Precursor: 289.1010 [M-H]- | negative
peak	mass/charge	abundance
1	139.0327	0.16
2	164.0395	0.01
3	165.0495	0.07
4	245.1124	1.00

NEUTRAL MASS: 290.1089
FORMULA: C15H18N2O2S
NEUTRAL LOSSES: CO2 (carbon dioxide) to 245.1124
NAME: 2-({4-azatricyclo[5.2.2.0,2,6]undec-8-en-4-yl}methyl)-1,3-thiazole-4-carboxylic acid
SMILES: s1cc(C(=O)O)nc1CN1CC2C3C=CC(CC3)C2C1
INSTRUMENT: Bruker timsTOF Pro 2
COLLISION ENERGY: 40 eV
CCS: 172.7
